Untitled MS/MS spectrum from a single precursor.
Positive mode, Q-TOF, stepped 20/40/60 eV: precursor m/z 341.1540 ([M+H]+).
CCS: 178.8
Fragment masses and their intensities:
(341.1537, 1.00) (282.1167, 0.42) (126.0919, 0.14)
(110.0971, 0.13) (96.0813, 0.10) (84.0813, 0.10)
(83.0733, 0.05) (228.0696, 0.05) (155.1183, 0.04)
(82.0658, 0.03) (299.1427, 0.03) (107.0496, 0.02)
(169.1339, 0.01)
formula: C16H24N2O4S
rdbe: 6
smiles: COc1cccc(S(=O)(=O)CCN2CCCC(NC(C)=O)C2)c1
